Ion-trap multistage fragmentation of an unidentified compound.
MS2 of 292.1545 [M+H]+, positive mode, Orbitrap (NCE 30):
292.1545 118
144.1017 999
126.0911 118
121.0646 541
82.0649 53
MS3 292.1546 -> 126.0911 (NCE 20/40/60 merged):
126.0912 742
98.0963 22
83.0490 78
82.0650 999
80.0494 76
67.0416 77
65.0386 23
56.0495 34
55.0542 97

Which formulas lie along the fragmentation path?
C16H22NO4+ -(C9H10O3)-> C7H12NO+
1. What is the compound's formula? C16H21NO4
2. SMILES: C1CN(C(=O)Cc2ccccc2OC)CCC1CC(=O)O
